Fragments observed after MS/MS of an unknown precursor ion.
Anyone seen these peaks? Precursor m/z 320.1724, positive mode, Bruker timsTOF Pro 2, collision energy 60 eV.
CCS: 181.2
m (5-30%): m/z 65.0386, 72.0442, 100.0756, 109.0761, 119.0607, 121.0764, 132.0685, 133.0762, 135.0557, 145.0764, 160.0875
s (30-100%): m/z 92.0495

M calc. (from [M+H]+): 320.1724 - 1.0073 = 319.1651 Da
formula_candidates=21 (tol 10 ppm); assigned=C15H21N5O3; error=+2.1 ppm; rdbe=8
Peak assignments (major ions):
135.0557 C7H7N2O+, loss of C8H15N3O2
119.0607 C7H7N2+, loss of C8H15N3O3
109.0761 C6H9N2+, loss of C9H13N3O3
92.0495 C6H6N+, loss of C9H16N4O3
Explained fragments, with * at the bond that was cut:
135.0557 *C(=O)Nc1cc(C)ccn1
109.0761 *Nc1cc(C)ccn1
92.0495 *c1cc(C)ccn1
Pretty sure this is CCOC(Cn1cc(C(=O)Nc2cc(C)ccn2)nn1)OCC - formula checks out as C15H21N5O3.
